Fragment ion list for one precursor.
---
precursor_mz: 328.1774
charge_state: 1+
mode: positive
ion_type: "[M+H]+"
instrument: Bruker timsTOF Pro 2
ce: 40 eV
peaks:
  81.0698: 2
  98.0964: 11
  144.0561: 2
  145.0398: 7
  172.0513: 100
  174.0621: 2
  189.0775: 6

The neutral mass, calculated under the [M+H]+ assumption, is 328.1774 - 1.0073 = 327.1701 Da.
Elemental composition C17H21N5O2 (+1.8 ppm, RDBE 10), picked from 30 formulas within 10 ppm.
Assign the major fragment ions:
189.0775 C9H9N4O+, loss of C8H13NO
172.0513 C9H6N3O+, loss of C8H16N2O
145.0398 C8H5N2O+, loss of C9H17N3O
98.0964 C6H12N+, loss of C11H10N4O2
Candidate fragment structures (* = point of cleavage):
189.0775 *NC(=O)c1cnn(-c2ccncc2)c1
172.0513 *C(=O)c1cnn(-c2ccncc2)c1
98.0964 *C1CCN(*)C(C)C1
It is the C17H21N5O2 compound drawn as CC(=O)N1CCC(NC(=O)c2cnn(-c3ccncc3)c2)CC1C.
